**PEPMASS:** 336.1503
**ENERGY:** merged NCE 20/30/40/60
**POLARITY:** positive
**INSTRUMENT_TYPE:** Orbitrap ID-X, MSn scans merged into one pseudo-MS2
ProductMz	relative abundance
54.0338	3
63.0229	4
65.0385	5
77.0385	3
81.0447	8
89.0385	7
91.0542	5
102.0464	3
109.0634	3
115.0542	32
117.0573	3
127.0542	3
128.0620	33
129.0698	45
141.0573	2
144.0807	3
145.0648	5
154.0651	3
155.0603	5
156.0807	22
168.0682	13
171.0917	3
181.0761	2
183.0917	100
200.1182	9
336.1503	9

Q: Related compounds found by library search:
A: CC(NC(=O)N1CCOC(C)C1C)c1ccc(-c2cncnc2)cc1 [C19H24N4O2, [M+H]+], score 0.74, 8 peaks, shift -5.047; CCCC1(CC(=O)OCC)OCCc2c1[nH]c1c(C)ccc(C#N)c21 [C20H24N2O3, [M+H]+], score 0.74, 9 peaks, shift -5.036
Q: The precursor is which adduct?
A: [M+H]+
Q: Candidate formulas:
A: C20H18FN3O (-1.1 ppm), C23H17N3 (+2.3 ppm), C22H22ClN (-3.1 ppm); 23 CHNOPSFCl formulas within 5 ppm
Q: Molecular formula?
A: C20H18FN3O
Q: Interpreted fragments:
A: 200.1182 C12H14N3+; 183.0917 C12H11N2+; 168.0682 C11H8N2+; 156.0807 C11H10N+; 115.0542 C9H7+
Q: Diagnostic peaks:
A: 91.0542 = benzyl/tropylium
Q: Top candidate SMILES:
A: C(C(=O)N1CCc2[nH]cnc2C1c1ccccc1)c1ccccc1F
Q: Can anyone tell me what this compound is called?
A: 2-(2-FLUOROPHENYL)-1-{4-PHENYL-1H,4H,5H,6H,7H-IMIDAZO[4,5-C]PYRIDIN-5-YL}ETHAN-1-ONE
